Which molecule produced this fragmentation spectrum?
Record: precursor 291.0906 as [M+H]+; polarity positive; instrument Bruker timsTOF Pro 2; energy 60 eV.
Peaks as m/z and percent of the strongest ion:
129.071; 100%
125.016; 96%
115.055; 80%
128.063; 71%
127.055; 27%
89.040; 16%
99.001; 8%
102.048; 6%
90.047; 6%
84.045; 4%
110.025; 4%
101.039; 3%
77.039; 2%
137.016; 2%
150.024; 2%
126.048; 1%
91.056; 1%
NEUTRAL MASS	290.0822
PRECURSOR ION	C15H16ClN2O2+
FRAGMENTS	129.071 C10H9+, 128.063 C10H8+, 127.055 C10H7+, 125.016 C7H6Cl+, 115.055 C9H7+, 102.048 C8H6+, 90.047 C7H6+, 89.040 C7H5+
DIAGNOSTIC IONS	125.016 = chlorobenzyl
FORMULA	C15H15ClN2O2
RDBE	9
GROUPS	amide, benzene ring, aryl chloride
SMILES	C1C(NC(=O)c2ncc(C)o2)CC1c1ccc(Cl)cc1
